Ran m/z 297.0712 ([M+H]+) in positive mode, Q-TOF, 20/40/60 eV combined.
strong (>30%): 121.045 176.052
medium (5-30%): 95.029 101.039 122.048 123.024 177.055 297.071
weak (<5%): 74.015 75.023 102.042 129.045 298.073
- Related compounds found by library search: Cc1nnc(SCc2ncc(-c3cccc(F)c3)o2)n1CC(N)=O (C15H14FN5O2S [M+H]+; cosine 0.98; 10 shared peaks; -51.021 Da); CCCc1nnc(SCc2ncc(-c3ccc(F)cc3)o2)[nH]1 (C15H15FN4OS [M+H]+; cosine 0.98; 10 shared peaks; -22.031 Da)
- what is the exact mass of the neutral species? 296.0631
- Which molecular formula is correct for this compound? C13H13FN2O3S
- Interpreted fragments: 176.052 C10H7FNO+, 95.029 C6H4F+
- Contained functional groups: sulfonamide, benzene ring, aryl fluoride
- Canonical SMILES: O=S1(=O)CCCN1Cc1ncc(-c2cccc(F)c2)o1
